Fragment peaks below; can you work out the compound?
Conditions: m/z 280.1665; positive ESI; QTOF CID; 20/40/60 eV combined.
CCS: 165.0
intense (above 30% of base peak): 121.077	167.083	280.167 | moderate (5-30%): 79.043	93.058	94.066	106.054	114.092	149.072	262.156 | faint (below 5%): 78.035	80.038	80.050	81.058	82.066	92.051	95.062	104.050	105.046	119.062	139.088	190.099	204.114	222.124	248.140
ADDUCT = [M+H]+
FORMULA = C14H21N3O3
SMILES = COC1CC(CO)N(C(=O)c2cc(N(C)C)ccn2)C1
